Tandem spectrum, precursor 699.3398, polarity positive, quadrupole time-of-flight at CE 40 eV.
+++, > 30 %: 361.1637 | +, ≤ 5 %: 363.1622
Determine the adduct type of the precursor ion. [2M+Na]+. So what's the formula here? C19H22N4O2. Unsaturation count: 11.
